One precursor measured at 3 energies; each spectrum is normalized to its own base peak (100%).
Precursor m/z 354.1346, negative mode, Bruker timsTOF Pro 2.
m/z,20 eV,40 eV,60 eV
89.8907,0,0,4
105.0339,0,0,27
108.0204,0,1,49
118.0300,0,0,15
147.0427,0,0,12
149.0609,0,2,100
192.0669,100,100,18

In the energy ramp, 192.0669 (C10H10NO3-) starts as the base peak and 149.0609 (C9H9O2-) ends as it.
Which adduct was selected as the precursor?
[M-H]-
Major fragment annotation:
192.0669 C10H10NO3-; 149.0609 C9H9O2-; 147.0427 C9H7O2-; 118.0300 C7H4NO-; 108.0204 C6H4O2-; 105.0339 C7H5O-
Anyone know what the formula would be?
C20H21NO5
Can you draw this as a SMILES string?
CC(CNC(=O)c1ccc2c(c1)OCCCO2)(C(=O)O)c1ccccc1
